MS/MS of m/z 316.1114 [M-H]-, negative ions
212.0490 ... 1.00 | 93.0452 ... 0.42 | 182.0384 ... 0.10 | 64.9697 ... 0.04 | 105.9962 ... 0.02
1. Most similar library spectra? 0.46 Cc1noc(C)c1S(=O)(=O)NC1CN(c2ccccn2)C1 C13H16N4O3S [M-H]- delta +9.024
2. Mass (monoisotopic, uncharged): 317.1198
3. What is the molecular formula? C16H19N3O2S
4. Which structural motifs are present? sulfonamide, benzene ring, pyridine
5. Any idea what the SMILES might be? c1ccc(N2CC(NS(=O)(=O)CCc3ccccc3)C2)nc1
6. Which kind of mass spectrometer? Orbitrap ID-X
7. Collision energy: NCE 20%
